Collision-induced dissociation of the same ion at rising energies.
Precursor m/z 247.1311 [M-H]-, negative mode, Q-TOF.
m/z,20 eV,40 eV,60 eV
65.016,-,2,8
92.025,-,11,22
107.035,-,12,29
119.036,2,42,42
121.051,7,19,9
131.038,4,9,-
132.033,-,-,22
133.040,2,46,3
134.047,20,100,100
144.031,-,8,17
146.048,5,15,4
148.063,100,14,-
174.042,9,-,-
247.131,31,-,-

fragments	148.063 C6H6N5-; 146.048 C6H4N5-; 144.031 C6H2N5-; 132.033 C5H2N5-; 119.036 C5H3N4-
formula	C11H16N6O
smiles	N(C(=O)Cn1cnc2c(N)ncnc21)C(C)CC
